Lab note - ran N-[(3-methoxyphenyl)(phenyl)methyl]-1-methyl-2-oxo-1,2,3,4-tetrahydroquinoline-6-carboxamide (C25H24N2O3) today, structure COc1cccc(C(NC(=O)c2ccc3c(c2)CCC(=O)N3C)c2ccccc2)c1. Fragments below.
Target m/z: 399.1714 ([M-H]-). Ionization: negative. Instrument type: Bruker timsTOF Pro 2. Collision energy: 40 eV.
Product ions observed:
intense: 102.036, 160.077, 223.064
moderate: 107.051, 132.046, 196.077, 238.088, 399.171
faint: 222.056
